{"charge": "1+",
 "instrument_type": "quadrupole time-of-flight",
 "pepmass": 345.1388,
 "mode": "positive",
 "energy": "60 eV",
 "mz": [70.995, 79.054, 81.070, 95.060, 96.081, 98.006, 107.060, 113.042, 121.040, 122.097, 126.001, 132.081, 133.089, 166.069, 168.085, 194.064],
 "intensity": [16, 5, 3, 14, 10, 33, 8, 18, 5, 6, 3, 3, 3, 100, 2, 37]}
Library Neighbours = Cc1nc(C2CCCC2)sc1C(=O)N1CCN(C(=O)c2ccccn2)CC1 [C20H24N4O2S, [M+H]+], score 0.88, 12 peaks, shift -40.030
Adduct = [M+H]+
Candidate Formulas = C17H20N4O2S (+2.4 ppm), C22H17FN2O (-2.8 ppm), C12H21ClN8S (+4.9 ppm), C13H26ClFN2O3S (-6.2 ppm); 72 CHNOPSFCl formulas within 10 ppm
Formula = C17H20N4O2S
Precursor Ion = C17H21N4O2S+
Fragments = 194.064 C10H12NOS+; 166.069 C9H12NS+; 98.006 C4H4NS+
Rdbe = 10
Smiles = Cc1nc(C2CCCC2)sc1C(=O)NCC(=O)Nc1cccnc1
